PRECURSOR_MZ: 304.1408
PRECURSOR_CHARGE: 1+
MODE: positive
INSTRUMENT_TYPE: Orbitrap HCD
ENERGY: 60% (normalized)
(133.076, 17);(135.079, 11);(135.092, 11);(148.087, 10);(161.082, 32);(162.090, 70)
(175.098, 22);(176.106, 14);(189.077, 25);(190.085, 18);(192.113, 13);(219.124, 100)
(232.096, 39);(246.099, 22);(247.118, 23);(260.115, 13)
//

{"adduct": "[M+H]+", "neutral_mass": "303.1331", "precursor_ion": "C14H18N5O3+", "fragments": "260.115 C12H14N5O2+, 246.099 C11H12N5O2+", "formula": "C14H17N5O3", "rdbe": "9", "groups": "ketone; imidazole; pyrimidine", "smiles": "CC(=O)Cn1c(C)c(C)n2c3c(=O)n(C)c(=O)n(C)c3nc12"}
